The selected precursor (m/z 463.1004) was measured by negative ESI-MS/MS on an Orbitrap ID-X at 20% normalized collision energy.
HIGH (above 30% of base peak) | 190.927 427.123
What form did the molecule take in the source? [M+Cl]-
What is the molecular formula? C24H20N4O2S
What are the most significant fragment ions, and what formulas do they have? 427.123 C24H19N4O2S-
Canonical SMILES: CC(=O)Nc1ccc(C(=O)CSc2nnc(-c3ccccc3)n2-c2ccccc2)cc1
